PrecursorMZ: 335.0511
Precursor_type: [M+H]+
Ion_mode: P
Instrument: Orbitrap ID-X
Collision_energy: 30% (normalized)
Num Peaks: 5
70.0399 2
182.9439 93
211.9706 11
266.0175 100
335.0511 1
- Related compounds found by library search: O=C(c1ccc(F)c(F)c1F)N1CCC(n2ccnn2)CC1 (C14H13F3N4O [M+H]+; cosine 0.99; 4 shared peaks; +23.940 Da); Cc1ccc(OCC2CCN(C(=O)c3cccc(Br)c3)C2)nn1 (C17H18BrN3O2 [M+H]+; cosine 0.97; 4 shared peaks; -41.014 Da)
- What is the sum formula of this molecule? C14H15BrN4O
- What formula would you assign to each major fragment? 266.0175 C12H13BrNO+; 211.9706 C8H7BrNO+; 182.9439 C7H4BrO+
- Translate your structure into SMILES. c1c(Br)cccc1C(=O)N1CCC(n2ccnn2)CC1
